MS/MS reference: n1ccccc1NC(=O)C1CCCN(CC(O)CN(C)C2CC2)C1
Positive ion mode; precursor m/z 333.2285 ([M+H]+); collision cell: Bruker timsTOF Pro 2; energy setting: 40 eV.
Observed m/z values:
- intense (over 30%): 124.0762 168.1027 84.0817 128.1075 86.0971
- moderate (5 to 30%): 130.1228 107.0614 161.0709 187.0878 189.1029 98.0974 95.0611 96.0811 110.0967 142.0867 121.0404 154.0865 126.0924 112.0764 177.1023
